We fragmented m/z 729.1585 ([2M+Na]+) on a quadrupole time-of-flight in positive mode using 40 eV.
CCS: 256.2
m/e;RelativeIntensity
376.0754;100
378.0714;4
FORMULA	C17H20ClNO3S
